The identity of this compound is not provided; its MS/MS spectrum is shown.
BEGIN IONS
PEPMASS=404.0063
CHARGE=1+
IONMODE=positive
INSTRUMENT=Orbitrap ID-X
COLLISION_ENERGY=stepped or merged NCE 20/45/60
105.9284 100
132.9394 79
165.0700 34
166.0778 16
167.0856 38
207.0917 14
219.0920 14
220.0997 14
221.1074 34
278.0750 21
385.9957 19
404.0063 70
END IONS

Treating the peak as [M+H]+ leaves a neutral of 404.0063 - 1.0073 = 402.9990 Da.
Elemental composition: C17H14BrN3O2S, 0.0 ppm, RDBE 12.
Fragments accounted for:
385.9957 C17H13BrN3OS+, loss of water (H2O)
278.0750 C16H12N3S+, loss of CH3BrO2
219.0920 C15H11N2+, loss of C2H4BrNO2S
167.0856 C13H11+, loss of C4H4BrN3O2S
166.0778 C13H10+, loss of C4H5BrN3O2S
165.0700 C13H9+, loss of C4H6BrN3O2S
Substructure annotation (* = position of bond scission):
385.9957 *C(=O)CSc1nnc(Br)n1-c1ccc(C2CC2)c2ccccc12
278.0750 *CSc1nnc(*)n1-c1ccc(C2CC2)c2ccccc12
167.0856 *c1ccc(C2CC2)c2ccccc12
166.0778 *c1ccc(C2CC2)c2ccccc12
Class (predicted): Triazoles
Matched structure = Lesinurad, C17H14BrN3O2S, OC(=O)CSc1nnc(Br)n1-c1ccc(C2CC2)c2ccccc12
